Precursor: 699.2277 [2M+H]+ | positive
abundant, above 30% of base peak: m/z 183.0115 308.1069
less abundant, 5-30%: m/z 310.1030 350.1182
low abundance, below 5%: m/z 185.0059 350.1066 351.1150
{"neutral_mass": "349.1096", "formula": "C16H19N3O4S", "smiles": "Cc1nc(C2CCCN(C(=O)c3cccc(S(C)(=O)=O)c3)C2)no1", "name": "1-(3-methanesulfonylbenzoyl)-3-(5-methyl-1,2,4-oxadiazol-3-yl)piperidine", "instrument": "Bruker timsTOF Pro 2", "collision_energy": "60 eV", "ccs": "249.6"}
